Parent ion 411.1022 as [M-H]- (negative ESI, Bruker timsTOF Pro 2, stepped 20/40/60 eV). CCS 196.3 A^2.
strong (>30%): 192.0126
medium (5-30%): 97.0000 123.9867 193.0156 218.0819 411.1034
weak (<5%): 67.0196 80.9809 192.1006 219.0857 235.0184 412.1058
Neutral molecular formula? C21H20N2O5S
Top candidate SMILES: Cc1ccc(CC(CNC(=O)c2ccc(NC(=O)c3ccco3)s2)C(=O)O)cc1
